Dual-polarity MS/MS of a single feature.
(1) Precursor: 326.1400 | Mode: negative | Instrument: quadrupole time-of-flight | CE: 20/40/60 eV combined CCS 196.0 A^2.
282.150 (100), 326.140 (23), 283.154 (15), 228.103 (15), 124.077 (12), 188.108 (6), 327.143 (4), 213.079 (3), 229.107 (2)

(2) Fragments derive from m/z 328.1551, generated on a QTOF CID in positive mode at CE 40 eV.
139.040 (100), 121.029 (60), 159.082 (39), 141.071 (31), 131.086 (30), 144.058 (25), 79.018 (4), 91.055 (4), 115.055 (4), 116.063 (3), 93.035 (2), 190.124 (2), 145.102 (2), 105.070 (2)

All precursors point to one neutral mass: 327.1473 from 326.1400 as [M-H]-, 327.1478 from 328.1551 as [M+H]+.
FORMULA	C19H21NO4
FRAGMENTS	from the [M-H]- precursor, 282.150 C18H20NO2-, 188.108 C12H14NO-, 124.077 C7H10NO-
SMILES	Cc1ccccc1C1CC1C(=O)N(C)Cc1cc(C(=O)O)c(C)o1
